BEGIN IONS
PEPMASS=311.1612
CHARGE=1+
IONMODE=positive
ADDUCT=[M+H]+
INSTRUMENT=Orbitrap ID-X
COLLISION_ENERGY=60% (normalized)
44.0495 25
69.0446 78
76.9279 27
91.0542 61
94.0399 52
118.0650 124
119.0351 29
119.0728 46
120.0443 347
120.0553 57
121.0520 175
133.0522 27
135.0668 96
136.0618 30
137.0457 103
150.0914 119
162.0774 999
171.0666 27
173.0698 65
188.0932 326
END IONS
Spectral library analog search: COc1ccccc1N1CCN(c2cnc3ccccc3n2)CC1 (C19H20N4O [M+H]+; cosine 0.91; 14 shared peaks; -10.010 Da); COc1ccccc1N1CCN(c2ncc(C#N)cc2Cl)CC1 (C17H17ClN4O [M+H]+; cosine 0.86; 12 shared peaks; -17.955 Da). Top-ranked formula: C16H18N6O. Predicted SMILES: COc1ccccc1N1CCN(c2ncc(C#N)c(N)n2)CC1.
